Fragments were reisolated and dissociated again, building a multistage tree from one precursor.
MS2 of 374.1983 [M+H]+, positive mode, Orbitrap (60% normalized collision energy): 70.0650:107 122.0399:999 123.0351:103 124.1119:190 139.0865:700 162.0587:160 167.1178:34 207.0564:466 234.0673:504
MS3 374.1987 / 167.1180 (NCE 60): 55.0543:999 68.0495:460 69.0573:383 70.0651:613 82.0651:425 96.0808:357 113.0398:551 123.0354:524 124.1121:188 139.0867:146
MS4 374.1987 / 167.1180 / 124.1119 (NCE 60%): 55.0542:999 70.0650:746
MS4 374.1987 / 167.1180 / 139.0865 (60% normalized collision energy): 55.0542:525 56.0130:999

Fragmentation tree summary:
C19H25FN5O2+, minus C10H10FN3O gives C9H15N2O+, minus CHNO gives C8H14N+
C19H25FN5O2+, minus C10H10FN3O gives C9H15N2O+, minus C2H4 gives C7H11N2O+
Question: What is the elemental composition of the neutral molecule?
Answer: C19H24FN5O2
Question: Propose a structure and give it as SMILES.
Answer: NC(=O)C1CC(C(=O)N2CCC(N3CCCC3)C2)=NN1c1ccc(F)cc1
